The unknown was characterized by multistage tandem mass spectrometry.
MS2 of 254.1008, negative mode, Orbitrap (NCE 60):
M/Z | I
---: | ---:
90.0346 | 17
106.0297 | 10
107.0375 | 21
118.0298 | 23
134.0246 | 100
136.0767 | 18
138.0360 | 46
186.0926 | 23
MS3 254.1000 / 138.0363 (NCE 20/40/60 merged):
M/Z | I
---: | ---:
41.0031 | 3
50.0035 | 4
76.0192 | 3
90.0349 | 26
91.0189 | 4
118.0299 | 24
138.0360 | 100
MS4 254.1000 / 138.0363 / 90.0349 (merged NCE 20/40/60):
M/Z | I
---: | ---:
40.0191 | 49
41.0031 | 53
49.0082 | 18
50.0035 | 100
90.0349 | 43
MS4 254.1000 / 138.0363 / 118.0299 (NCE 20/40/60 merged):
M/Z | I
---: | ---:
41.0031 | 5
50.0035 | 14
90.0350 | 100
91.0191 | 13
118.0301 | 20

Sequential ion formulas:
C13H14F2NO2-, minus C6H9FO gives C7H5FNO-, minus CHFO gives C6H4N-
C13H14F2NO2-, minus C6H9FO gives C7H5FNO-, minus FH gives C7H4NO-
Adduct: [M-H]-
Formula: C13H15F2NO2
Smiles: FC(F)Oc1ccc(NC(=O)C2CCCC2)cc1
